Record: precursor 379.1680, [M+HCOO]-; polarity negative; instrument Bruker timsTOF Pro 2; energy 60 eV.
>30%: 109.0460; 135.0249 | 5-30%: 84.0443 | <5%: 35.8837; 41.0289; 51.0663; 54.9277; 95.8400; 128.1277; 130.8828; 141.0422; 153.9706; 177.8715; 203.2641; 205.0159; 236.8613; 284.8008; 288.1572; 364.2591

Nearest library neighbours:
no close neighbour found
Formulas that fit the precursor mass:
C13H26F4N2OS (-1.2 ppm), C18H23FN2O3 (+1.6 ppm), C13H26N4O4S (+6.9 ppm); 38 CHNOPSFCl formulas within 10 ppm
Top-ranked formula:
C18H23FN2O3
Assign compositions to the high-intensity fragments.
135.0249 C8H4FO-; 109.0460 C7H6F-; 84.0443 C4H6NO-
Which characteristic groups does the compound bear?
amide, benzene ring, piperidine, aryl fluoride
Suggested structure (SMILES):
NC(=O)C1CCOC1C1CCN(C(=O)Cc2ccccc2F)CC1
